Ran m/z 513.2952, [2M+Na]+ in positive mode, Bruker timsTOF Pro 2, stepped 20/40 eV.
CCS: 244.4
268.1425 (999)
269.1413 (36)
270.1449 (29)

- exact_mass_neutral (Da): 245.1528
- Molecular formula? C14H19N3O
